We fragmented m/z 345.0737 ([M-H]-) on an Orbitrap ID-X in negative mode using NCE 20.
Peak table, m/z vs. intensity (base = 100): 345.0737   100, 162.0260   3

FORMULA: C17H18N2O2S2
FRAGMENTS: 162.0260 C8H6N2S-
SMILES: c1ccc2sc(NS(=O)(=O)c3c(C)cc(C)cc3C)nc2c1C
